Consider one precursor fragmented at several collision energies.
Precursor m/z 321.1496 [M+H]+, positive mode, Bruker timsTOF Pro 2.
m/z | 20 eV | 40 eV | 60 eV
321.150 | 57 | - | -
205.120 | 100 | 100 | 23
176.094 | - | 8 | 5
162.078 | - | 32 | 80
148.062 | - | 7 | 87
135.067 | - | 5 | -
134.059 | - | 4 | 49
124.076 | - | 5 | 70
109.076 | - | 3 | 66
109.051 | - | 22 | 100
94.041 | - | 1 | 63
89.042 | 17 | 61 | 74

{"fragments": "205.120 C9H13N6+, 162.078 C7H8N5+, 148.062 C6H6N5+, 134.059 C8H8NO+, 124.076 C7H10NO+, 89.042 C4H9S+", "formula": "C14H20N6OS", "smiles": "CCC(SC)C(=O)N1CCN(c2cncc3ncnn23)CC1"}
